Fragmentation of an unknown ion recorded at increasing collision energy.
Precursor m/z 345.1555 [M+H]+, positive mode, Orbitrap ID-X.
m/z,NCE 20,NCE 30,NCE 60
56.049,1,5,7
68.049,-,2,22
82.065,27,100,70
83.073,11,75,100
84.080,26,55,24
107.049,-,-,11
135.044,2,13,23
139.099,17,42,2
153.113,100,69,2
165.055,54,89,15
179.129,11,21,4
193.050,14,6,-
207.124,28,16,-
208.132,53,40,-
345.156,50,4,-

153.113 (C7H13N4+) is most intense at low collision energy but is overtaken by 83.073 (C5H9N+) at high collision energy.
Question: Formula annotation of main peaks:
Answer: 207.124 C10H15N4O+; 193.050 C10H9O4+; 179.129 C9H15N4+; 165.055 C9H9O3+; 153.113 C7H13N4+; 139.099 C8H13NO+; 135.044 C8H7O2+; 107.049 C7H7O+
Question: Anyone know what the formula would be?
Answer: C17H20N4O4
Question: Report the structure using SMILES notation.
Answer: CC(Oc1ccc2c(c1)OCO2)C(=O)N1CCC(n2nccn2)CC1
